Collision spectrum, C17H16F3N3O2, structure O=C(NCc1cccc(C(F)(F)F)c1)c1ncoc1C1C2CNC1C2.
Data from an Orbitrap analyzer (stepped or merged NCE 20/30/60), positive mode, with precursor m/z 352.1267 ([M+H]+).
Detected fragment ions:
68.049   100 <C4H6N+>, 159.042   88 <C8H6F3+>, 352.127   59 <C17H17F3N3O2+>, 152.082   32 <C7H10N3O+>, 177.066   19 <C9H9N2O2+>, 153.051   11, 133.045   11, 173.057   11, 109.045   10 <C7H6F+>, 79.054   9 <C6H7+>, 312.115   7 <C17H15FN3O2+>, 285.085   7 <C13H12F3N2O2+>, 132.045   6 <C8H6NO+>, 186.072   4
